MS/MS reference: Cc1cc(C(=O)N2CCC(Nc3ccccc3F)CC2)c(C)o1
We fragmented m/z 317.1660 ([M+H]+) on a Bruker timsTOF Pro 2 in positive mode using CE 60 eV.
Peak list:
TALL (30-100%):
123.045 [C7H7O2+]
MEDIUM (5-30%):
81.034 [C5H5O+], 95.050 [C6H7O+]
